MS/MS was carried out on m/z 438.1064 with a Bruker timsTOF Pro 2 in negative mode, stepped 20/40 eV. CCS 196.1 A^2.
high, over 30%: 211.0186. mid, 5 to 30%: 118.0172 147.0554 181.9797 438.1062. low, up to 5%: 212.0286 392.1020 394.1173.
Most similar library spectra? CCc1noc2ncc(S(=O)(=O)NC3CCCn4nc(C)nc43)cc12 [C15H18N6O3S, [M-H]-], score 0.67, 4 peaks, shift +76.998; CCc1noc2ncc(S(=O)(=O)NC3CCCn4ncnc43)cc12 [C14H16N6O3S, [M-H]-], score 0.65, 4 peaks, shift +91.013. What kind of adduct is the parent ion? [M+HCOO]-. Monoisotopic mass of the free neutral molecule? 393.1107. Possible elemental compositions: C10H17F5N7O2P (-5.0 ppm), C16H19N5O5S (-6.3 ppm), C16H25ClFN3OS2 (-7.5 ppm), C15H25ClN3O3PS (+10.0 ppm); 150 CHNOPSFCl formulas within 10 ppm. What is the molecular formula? C16H19N5O5S. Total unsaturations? 10. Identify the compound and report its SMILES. CCc1noc(C2CC(O)CN2S(=O)(=O)c2cnc3onc(CC)c3c2)n1. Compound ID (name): (3S,5R)-5-(3-ethyl-1,2,4-oxadiazol-5-yl)-1-({3-ethyl-[1,2]oxazolo[5,4-b]pyridin-5-yl}sulfonyl)pyrrolidin-3-ol.
